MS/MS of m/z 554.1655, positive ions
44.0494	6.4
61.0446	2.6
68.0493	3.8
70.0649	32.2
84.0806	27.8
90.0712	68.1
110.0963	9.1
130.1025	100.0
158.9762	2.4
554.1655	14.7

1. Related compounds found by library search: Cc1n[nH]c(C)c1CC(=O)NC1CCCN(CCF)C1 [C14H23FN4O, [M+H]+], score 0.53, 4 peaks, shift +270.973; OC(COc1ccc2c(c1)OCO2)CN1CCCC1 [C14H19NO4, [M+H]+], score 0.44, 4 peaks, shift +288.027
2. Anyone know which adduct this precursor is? [M+H]+
3. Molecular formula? C31H30Cl2FNO3
4. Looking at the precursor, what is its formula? C31H31Cl2FNO3+
5. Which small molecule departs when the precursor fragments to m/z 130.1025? C24H18Cl2O3
6. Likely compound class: Linear diarylheptanoids
7. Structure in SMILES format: O=C(O)c1ccc2c(c1)CCCC(c1ccc(Cl)cc1Cl)=C2c1ccc(OC2CCN(CCCF)C2)cc1
8. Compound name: Amcenestrant
9. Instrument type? Orbitrap ID-X
10. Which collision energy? NCE 20/45/60 merged
